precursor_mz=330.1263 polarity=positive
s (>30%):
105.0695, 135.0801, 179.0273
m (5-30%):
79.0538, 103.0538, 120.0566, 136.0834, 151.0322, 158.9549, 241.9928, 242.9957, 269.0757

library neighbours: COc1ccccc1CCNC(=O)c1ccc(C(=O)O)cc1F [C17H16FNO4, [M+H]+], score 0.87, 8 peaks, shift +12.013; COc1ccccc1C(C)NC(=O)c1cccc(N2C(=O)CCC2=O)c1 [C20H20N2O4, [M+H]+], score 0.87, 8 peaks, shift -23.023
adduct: [M+NH4]+
formula: C17H16N2O2S
fragments: 79.0538 C6H7+
groups: urea, benzene ring, furan, thiophene
smiles: Cc1ccccc1NC(=O)NCc1ccc(-c2cccs2)o1
instrument: Orbitrap ID-X
collision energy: 60% (normalized)
